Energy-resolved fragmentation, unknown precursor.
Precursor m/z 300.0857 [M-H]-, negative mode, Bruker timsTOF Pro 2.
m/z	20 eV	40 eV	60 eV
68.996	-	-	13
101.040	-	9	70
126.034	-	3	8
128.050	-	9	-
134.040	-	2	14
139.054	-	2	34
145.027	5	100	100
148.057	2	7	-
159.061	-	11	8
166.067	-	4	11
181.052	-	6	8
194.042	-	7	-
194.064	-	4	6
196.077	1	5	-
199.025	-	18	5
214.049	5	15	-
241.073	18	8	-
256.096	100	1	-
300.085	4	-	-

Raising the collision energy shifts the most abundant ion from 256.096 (C13H13F3NO-) to 145.027 (C7H4F3-).
Can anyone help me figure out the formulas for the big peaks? 256.096 C13H13F3NO-, 241.073 C12H10F3NO-, 214.049 C10H7F3NO-, 199.025 C9H4F3NO-, 166.067 C12H8N-, 145.027 C7H4F3-, 101.040 C8H5-, 68.996 CF3-. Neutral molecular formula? C14H14F3NO3. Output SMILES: CN(Cc1ccccc1C(F)(F)F)C(=O)C1(C(=O)O)CC1.
